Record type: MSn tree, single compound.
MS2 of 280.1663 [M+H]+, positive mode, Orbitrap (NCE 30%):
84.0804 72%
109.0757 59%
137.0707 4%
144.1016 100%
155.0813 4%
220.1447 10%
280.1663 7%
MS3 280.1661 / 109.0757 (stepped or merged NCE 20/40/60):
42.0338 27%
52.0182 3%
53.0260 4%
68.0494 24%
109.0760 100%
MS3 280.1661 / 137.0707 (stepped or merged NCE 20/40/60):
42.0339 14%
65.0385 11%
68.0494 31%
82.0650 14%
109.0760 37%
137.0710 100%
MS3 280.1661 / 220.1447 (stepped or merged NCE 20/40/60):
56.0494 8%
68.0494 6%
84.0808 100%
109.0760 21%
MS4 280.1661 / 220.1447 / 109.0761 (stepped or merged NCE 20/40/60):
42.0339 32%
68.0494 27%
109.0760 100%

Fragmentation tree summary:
C14H22N3O3+, minus C8H13NO3 gives C6H9N2+
C14H22N3O3+, minus C7H13NO2 gives C7H9N2O+
C14H22N3O3+, minus C2H4O2 gives C12H18N3O+, minus C6H9NO gives C6H9N2+
Formula	C14H21N3O3
Smiles	Cc1n[nH]c(C)c1CC(=O)N1CCCCC1CC(=O)O
